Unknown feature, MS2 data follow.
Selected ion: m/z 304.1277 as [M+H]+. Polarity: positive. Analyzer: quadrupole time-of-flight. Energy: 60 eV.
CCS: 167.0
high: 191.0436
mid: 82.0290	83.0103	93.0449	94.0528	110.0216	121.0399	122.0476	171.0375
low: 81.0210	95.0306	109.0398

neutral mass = 303.1195
precursor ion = C13H17F3N3O2+
fragments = 191.0436 C7H6F3N2O+, 121.0399 C6H5N2O+, 82.0290 C4H4NO+
formula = C13H16F3N3O2
rdbe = 6
groups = amide, alcohol, pyrrolidine, pyrazole, trifluoromethyl
smiles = n1c(C)c(C(=O)N2CC(O)C3(CC3)C2)cn1CC(F)(F)F
